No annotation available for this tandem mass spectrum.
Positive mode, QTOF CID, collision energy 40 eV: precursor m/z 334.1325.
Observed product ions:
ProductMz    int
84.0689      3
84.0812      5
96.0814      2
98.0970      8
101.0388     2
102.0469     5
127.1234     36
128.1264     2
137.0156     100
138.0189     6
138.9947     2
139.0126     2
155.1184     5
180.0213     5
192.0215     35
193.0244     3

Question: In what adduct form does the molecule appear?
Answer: [M+H]+
Question: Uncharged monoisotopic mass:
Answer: 333.1244
Question: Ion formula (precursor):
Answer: C17H21ClN3O2+
Question: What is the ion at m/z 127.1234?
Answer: C7H15N2+
Question: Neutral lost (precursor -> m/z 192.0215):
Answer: C7H14N2O
Question: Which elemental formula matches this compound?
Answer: C17H20ClN3O2
Question: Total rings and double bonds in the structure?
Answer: 9
Question: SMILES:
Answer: CC(C)C1C(=O)NCCN1Cc1ncc(-c2cccc(Cl)c2)o1
Question: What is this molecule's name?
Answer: 4-{[5-(3-chlorophenyl)-1,3-oxazol-2-yl]methyl}-3-(propan-2-yl)piperazin-2-one
